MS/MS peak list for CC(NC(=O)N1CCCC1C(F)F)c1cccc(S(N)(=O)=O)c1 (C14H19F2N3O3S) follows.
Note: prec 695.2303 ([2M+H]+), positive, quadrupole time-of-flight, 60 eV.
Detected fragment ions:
DOMINANT (>30%): [122.0782 [C5H10F2N+], 148.0574 [C6H8F2NO+], 165.0842 [C6H11F2N2O+]]
INTERMEDIATE (5-30%): [102.0719 [C5H9FN+], 145.0781 [C6H10FN2O+]]
CCS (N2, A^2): 236.6
